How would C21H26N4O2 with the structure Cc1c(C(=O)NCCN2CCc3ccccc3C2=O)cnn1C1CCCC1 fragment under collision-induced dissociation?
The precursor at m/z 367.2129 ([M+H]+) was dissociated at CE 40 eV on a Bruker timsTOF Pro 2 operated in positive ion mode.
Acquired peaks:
109.0400	100
173.1081	2
174.0919	10
177.1029	47
